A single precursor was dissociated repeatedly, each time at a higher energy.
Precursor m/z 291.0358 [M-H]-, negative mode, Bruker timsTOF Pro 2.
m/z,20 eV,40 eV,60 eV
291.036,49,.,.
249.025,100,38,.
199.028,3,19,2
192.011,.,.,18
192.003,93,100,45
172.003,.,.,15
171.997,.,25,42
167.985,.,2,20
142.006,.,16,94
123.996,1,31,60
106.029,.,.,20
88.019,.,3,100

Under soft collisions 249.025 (C9H8ClF2N2O2-) leads; under hard collisions 88.019 (C6H2N-) leads.
Note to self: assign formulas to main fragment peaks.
249.025 C9H8ClF2N2O2-; 199.028 C8H8ClN2O2-; 192.003 C7H5ClF2NO-; 171.997 C7H4ClFNO-; 167.985 C7H3ClNO2-; 142.006 C6H5ClNO-; 123.996 C6H3ClN-; 106.029 C6H4NO-
Give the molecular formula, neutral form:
C11H11ClF2N2O3
Can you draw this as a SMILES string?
N(C(=O)CNC(C)=O)c1ccc(Cl)c(OC(F)F)c1
Exam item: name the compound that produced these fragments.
N-[4-chloro-3-(difluoromethoxy)phenyl]-2-acetamidoacetamide
